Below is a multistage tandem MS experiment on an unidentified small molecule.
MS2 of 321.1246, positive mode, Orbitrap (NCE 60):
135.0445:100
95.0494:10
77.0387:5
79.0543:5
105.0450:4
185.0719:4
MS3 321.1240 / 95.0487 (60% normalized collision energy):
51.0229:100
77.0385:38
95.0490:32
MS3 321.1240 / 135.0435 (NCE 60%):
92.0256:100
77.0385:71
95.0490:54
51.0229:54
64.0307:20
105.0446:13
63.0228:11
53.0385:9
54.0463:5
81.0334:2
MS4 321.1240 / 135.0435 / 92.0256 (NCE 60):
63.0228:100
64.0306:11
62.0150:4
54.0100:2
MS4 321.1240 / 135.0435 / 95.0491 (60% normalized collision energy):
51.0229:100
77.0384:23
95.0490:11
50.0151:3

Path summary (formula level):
C19H17N2O3+, minus C13H10N2O2 gives C6H7O+
C19H17N2O3+, minus C11H10N2O gives C8H7O2+, minus C2H3O gives C6H4O+
C19H17N2O3+, minus C11H10N2O gives C8H7O2+, minus C2O gives C6H7O+
{"adduct": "[M+H]+", "formula": "C19H16N2O3", "class": "Organoheterocyclic compounds > Isoquinolines and derivatives > Isoquinolones and derivatives", "smiles": "c12cc3ccccc3c(=O)n1CCN2C(=O)c1ccccc1OC"}
